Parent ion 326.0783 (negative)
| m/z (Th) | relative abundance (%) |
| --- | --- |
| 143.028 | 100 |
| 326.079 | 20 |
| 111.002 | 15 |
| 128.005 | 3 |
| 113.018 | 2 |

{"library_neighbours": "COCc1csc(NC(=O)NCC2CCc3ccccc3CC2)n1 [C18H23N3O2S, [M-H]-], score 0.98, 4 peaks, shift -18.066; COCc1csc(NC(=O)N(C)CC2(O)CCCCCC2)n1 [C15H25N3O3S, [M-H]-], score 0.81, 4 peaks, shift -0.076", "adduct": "[M-H]-", "candidate_formulas": "C14H15F2N3O2S (+0.8 ppm), C10H19Cl2N5O3 (-2.8 ppm), C8H17F4N3O4S (-6.2 ppm); 69 CHNOPSFCl formulas within 10 ppm", "formula": "C14H15F2N3O2S", "rdbe": "8", "smiles": "COCc1csc(NC(=O)NCCc2ccc(F)c(F)c2)n1", "instrument": "Bruker timsTOF Pro 2", "collision_energy": "20 eV", "ccs": "177.2"}
